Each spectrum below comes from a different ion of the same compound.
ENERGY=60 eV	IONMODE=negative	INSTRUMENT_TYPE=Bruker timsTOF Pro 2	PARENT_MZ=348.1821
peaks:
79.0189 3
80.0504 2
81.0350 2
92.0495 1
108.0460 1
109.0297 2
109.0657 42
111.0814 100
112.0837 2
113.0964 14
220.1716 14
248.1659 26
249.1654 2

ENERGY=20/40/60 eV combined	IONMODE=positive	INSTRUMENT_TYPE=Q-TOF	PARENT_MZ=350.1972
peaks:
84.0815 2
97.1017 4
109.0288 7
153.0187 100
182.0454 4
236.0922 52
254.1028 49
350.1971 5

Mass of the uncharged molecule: 349.1894 from 348.1821 as [M-H]-, 349.1899 from 350.1972 as [M+H]+.
Formula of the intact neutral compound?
C19H27NO5
Which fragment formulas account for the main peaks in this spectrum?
from the [M-H]- precursor, 248.1659 C15H22NO2-; 220.1716 C14H22NO-; 113.0964 C7H13O-; 111.0814 C7H11O-; 109.0657 C7H9O-
Molecular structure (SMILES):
Cc1cc(C(=O)N2CCC(OC3CCC(C)CC3)CC2)oc1C(=O)O
